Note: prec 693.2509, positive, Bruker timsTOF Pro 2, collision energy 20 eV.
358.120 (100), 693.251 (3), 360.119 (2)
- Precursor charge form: [2M+Na]+
- Neutral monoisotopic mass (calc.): 335.1304
- Formula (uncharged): C16H21N3O3S
